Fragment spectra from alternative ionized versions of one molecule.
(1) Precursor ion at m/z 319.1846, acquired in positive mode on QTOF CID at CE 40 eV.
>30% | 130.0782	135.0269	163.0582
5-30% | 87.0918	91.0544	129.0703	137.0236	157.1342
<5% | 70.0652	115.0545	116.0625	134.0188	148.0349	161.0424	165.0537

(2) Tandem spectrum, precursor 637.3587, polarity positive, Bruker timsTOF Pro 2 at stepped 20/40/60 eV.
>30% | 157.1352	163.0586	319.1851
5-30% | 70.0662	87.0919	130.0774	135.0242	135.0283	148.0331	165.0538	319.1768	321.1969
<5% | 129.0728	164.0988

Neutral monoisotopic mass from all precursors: 318.1773 from 319.1846 as [M+H]+, 318.1757 from 637.3587 as [2M+H]+.
{"formula": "C18H26N2OS", "fragments": "from the [2M+H]+ precursor, 319.1851 C18H27N2OS+, 163.0586 C10H11S+, 157.1352 C8H17N2O+, 130.0774 C10H10+, 87.0919 C4H11N2+", "smiles": "CC(C)C(=O)N1CCC(NC2CCCSc3ccccc32)C1"}
